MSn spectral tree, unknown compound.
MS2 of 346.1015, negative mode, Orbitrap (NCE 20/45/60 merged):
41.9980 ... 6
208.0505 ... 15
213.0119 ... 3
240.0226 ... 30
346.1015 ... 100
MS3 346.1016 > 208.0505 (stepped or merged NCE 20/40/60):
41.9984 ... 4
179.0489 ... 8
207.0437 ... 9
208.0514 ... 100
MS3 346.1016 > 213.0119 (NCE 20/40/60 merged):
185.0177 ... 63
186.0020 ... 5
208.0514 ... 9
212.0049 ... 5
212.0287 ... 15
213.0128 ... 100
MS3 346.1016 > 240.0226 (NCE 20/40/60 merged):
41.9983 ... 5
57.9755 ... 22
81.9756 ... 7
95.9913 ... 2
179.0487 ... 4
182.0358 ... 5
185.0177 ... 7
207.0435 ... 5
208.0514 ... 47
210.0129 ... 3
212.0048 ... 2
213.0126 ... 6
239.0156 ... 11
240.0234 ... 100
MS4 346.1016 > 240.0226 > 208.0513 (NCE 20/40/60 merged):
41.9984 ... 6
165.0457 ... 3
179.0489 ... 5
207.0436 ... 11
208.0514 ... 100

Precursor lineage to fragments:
C20H16N3OS- -(C8H10)-> C12H6N3OS- -(S)-> C12H6N3O-
1. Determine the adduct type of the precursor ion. [M-H]-
2. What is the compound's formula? C20H17N3OS
3. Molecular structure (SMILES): Cc1ccc(C(=O)Nc2cccc(-c3cn4ccsc4n3)c2)cc1C
